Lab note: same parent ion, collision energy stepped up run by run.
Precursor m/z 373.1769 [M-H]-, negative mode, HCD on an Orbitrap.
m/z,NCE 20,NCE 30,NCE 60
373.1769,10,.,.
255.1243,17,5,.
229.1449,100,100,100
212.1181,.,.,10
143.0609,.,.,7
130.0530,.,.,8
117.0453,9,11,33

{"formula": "C21H22N6O", "smiles": "C1(NC(=O)Nc2ccc(C#N)cc2)CCN(C)C(c2nc3ccccc3[nH]2)C1", "name": "Glasdegib"}
